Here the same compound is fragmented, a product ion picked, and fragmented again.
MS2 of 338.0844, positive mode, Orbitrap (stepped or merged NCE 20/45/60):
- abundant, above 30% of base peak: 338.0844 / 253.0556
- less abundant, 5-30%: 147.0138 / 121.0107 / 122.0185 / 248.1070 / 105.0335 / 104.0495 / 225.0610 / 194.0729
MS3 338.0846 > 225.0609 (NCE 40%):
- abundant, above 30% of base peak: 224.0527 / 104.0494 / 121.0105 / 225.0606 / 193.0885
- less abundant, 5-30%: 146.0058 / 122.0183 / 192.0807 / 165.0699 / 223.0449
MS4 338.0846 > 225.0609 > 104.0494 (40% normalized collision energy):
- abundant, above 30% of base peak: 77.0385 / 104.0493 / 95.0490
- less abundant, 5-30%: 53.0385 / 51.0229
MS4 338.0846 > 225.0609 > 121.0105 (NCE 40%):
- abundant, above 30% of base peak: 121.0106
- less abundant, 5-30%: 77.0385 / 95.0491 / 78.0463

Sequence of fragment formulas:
C19H16NO3S+ -(C5H5O3)-> C14H11NS+
Question: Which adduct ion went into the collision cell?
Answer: [M+H]+
Question: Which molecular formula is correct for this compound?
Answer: C19H15NO3S
Question: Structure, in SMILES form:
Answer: O=C1OCCC1Sc1nc(-c2ccccc2)c(-c2ccccc2)o1
